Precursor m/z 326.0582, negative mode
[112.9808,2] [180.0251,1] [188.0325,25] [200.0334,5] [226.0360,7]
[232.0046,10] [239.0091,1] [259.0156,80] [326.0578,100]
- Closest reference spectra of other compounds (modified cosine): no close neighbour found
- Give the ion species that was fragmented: [M-H]-
- Possible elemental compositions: C14H12F3N3OS (+0.5 ppm), C17H11F2N3S (+4.0 ppm), C12H20ClFNO2PS (+9.1 ppm); 80 CHNOPSFCl formulas within 10 ppm
- Formula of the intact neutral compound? C14H12F3N3OS
- Assigned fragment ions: 200.0334 C9H5F3NO-, 188.0325 C8H5F3NO-
- Proposed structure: O=C(NCc1nnc(C2CC2)s1)c1ccc(C(F)F)c(F)c1
- Compound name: N-[(5-cyclopropyl-1,3,4-thiadiazol-2-yl)methyl]-4-(difluoromethyl)-3-fluorobenzamide
- MS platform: Bruker timsTOF Pro 2
- Which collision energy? 20 eV
- CCS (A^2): 186.8
